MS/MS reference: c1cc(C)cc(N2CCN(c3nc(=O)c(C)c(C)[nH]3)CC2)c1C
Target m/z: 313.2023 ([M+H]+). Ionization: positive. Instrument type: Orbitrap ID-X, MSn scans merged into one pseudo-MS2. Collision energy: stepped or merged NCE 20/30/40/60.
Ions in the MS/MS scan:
BEGIN PEAKS
42.0338|4 C2H4N+
53.0385|11 C4H5+
69.0082|4
69.0446|9
86.0712|7
98.0599|7
123.0551|8 C6H7N2O+
133.0883|8 C9H11N+
148.1119|7 C10H14N+
166.0975|100 C8H12N3O+
192.1130|12 C10H14N3O+
313.2025|33 C18H25N4O+
END PEAKS
